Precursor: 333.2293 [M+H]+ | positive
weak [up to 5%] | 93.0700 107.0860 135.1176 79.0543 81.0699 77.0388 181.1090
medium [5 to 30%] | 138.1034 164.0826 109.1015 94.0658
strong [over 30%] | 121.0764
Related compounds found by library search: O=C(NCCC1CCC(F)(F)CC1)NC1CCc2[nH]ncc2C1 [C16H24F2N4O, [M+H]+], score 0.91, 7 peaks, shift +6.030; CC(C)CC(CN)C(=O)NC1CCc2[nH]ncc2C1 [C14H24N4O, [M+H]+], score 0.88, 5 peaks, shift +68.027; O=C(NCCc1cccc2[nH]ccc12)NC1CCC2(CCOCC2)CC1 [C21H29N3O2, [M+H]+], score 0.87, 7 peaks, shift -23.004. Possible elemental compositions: C18H28N4O2 (+2.4 ppm), C13H29ClN8 (+5.0 ppm), C15H32N4O2S (-7.7 ppm); 15 CHNOPSFCl formulas within 10 ppm. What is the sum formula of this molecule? C18H28N4O2. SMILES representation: O=C(NC1CCC2(CCOCC2)CC1)NC1CCc2[nH]ncc2C1. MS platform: Bruker timsTOF Pro 2. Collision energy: 40 eV. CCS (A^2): 193.8.
